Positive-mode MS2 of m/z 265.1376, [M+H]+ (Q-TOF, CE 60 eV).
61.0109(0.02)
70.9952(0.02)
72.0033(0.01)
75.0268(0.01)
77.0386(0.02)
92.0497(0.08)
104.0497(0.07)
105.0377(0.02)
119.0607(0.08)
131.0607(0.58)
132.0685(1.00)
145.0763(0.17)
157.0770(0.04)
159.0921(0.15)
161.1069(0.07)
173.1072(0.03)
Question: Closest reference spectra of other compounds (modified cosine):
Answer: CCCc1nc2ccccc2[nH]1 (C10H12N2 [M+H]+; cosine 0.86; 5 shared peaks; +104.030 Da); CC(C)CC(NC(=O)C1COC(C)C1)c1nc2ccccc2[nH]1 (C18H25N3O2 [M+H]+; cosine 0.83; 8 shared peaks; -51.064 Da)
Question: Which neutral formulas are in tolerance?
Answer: C14H20N2OS (+2.6 ppm), C13H22ClFO2 (+4.1 ppm), C6H16F4N6O (-7.0 ppm); 16 CHNOPSFCl formulas within 10 ppm
Question: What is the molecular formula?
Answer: C14H20N2OS
Question: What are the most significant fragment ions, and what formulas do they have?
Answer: 173.1072 C11H13N2+, 161.1069 C10H13N2+, 159.0921 C10H11N2+, 157.0770 C10H9N2+, 145.0763 C9H9N2+, 132.0685 C8H8N2+, 131.0607 C8H7N2+, 119.0607 C7H7N2+
Question: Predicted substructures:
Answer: alcohol, thioether, benzene ring, imidazole
Question: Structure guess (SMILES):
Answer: CCCc1nc2ccccc2n1CC(O)CSC
